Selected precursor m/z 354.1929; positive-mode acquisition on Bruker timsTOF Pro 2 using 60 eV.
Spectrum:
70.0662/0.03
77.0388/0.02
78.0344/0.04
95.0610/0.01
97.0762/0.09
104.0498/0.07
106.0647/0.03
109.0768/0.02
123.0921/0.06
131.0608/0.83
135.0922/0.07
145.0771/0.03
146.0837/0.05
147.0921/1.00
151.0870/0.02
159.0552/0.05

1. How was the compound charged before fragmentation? [M+H]+
2. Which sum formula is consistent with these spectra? C19H23N5O2
3. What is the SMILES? Cc1[nH]c(C2CC(OC)CN2C(=O)Cc2c[nH]c3ncccc23)nc1C
